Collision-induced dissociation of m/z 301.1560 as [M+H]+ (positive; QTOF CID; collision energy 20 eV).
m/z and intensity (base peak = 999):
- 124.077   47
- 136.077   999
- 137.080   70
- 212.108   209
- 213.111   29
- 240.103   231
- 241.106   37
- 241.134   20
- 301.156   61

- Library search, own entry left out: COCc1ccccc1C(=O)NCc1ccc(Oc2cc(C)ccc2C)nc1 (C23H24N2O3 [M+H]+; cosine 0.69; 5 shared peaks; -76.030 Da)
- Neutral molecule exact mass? 300.1474
- Based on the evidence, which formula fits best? C17H20N2O3
- Assign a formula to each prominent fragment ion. 240.103 C15H14NO2+, 136.077 C8H10NO+, 124.077 C7H10NO+
- Sum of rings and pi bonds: 9
- Which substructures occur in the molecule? amide, methoxy, benzene ring, pyridine
- SMILES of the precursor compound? COC(C(=O)NCc1c(C)cc(C)[nH]c1=O)c1ccccc1
